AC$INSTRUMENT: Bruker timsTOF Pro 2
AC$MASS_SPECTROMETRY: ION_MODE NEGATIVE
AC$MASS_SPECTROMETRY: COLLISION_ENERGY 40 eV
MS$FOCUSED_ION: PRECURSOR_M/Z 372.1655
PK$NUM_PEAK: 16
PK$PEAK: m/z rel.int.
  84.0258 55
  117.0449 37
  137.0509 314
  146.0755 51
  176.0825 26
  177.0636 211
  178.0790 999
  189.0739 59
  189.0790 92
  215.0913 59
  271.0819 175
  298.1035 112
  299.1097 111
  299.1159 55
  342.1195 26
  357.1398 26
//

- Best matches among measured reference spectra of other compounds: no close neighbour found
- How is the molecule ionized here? [M-H]-
- Top-ranked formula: C16H22F3N5O2
- Which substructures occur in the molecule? amide; pyrazole; trifluoromethyl
- Assigned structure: CC(=O)NC(C)(C)c1noc(C(C)c2c(C)nn(CC(F)(F)F)c2C)n1
